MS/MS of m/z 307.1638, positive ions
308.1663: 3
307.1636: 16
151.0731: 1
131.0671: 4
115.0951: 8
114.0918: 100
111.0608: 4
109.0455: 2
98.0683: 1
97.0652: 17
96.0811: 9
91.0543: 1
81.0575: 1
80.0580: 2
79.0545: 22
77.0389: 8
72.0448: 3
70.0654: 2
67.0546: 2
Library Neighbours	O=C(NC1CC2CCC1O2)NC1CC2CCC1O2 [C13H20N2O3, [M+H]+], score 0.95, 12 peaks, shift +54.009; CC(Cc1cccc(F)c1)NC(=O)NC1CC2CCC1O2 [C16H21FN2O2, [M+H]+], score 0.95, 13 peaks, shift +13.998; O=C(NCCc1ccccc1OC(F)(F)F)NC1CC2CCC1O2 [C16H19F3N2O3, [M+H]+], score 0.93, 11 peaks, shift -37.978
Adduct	[M+H]+
Candidate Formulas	C14H21F3N2O2 (+3.3 ppm), C12H18N8O2 (+4.1 ppm), C19H24ClF (+4.8 ppm), C17H18N6 (-9.1 ppm), C19H21F3 (-9.8 ppm); 24 CHNOPSFCl formulas within 10 ppm
Formula	C14H21F3N2O2
Precursor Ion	C14H22F3N2O2+
Fragments	114.0918 C6H12NO+, 97.0652 C6H9O+, 96.0811 C6H10N+, 79.0545 C6H7+, 77.0389 C6H5+
Smiles	O=C(NC1CCCC(C(F)(F)F)C1)NC1CC2CCC1O2
Instrument	Bruker timsTOF Pro 2
Collision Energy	stepped 20/40/60 eV
Ccs	169.6
